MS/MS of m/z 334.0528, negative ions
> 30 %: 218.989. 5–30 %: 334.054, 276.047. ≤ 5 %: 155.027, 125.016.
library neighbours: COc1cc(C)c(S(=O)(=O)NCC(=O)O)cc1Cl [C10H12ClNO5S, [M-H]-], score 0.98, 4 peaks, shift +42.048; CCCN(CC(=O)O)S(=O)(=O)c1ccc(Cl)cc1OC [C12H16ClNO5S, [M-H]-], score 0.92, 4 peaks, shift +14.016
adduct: [M-H]-
candidate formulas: C13H18ClNO5S (+2.0 ppm), C16H15Cl2N3O (+2.6 ppm), C9H8F3N7O4 (+3.3 ppm), C13H12F3NO6 (-4.8 ppm), C10H9F4N7S (+7.3 ppm); 91 CHNOPSFCl formulas within 10 ppm
formula: C13H18ClNO5S
fragments: 276.047 C11H15ClNO3S-; 218.989 C8H8ClO3S-; 155.027 C8H8ClO-
smiles: CCCN(CC(=O)O)S(=O)(=O)c1cc(Cl)c(OC)cc1C
instrument: Bruker timsTOF Pro 2
collision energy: 20 eV
ccs: 175.1
